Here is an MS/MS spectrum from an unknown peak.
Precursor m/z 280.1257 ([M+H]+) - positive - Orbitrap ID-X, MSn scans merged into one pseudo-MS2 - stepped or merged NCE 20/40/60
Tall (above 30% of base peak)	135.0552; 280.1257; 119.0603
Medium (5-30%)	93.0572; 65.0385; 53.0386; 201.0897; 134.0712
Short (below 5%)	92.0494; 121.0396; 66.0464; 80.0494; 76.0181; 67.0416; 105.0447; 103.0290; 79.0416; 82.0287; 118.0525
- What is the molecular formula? C14H15F2N3O
- Compound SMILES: Cc1cncc(-c2noc(C3(C(F)F)CCCC3)n2)c1
